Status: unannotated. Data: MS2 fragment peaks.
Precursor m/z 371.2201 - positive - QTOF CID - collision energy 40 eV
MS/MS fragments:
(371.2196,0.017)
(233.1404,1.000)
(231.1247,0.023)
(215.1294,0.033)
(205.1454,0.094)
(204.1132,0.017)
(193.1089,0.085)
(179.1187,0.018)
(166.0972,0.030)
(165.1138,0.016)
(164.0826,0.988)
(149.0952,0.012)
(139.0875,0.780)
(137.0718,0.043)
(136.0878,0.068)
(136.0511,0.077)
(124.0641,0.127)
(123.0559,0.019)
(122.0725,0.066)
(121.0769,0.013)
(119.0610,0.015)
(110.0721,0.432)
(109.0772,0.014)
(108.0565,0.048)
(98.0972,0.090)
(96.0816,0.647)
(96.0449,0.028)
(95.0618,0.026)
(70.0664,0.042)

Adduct [M+H]+ -> M = 371.2201 - 1.0073 = 370.2128 Da
Accurate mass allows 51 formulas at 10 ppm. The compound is C19H26N6O2 (+3.0 ppm, 10 rings plus double bonds).
Fragment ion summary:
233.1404 C12H17N4O+, loss of C7H10N2O
205.1454 C11H17N4+, loss of C8H10N2O2
164.0826 C8H10N3O+, loss of C11H17N3O
139.0875 C7H11N2O+, loss of C12H16N4O
110.0721 C5H8N3+, loss of C14H19N3O2
98.0972 C6H12N+, loss of C13H15N5O2
96.0816 C6H10N+, loss of C13H17N5O2
Structural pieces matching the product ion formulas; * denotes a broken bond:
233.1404 *C1CCN(C2CCN(c3cnn(C)c3)C2=O)C1
164.0826 *C1CCN(c2cnn(C)c2)C1=O
139.0875 *Oc1cccnc1N(C)C
110.0721 *CN(*)c1cnn(C)c1
Taken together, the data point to 3-{[2-(dimethylamino)pyridin-3-yl]oxy}-1'-(1-methyl-1H-pyrazol-4-yl)-[1,3'-bipyrrolidin]-2'-one (C19H26N6O2; C1(=O)C(N2CCC(Oc3cccnc3N(C)C)C2)CCN1c1cnn(C)c1).
